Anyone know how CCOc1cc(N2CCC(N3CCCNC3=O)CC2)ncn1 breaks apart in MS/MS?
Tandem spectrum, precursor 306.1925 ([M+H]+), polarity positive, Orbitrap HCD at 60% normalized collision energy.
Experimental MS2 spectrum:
124.050 100
178.097 32
84.080 28
139.086 25
57.045 24
150.066 20
134.060 13
152.082 11
